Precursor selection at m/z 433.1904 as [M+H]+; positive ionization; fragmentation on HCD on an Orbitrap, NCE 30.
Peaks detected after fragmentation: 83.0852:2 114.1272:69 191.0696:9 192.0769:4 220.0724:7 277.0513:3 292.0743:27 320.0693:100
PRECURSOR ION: C21H29N4O4S+
FRAGMENTS: 320.0693 C14H14N3O4S+; 292.0743 C13H14N3O3S+; 191.0696 C11H11O3+; 114.1272 C7H16N+
FORMULA: C21H28N4O4S
SMILES: COc1ccc(C(c2sc3ncnn3c2O)N(C)C2CCCCC2)c(OC)c1OC
NAME: 5-[[cyclohexyl(methyl)amino](2,3,4-trimethoxyphenyl)methyl][1,3]thiazolo[3,2-b][1,2,4]triazol-6-ol
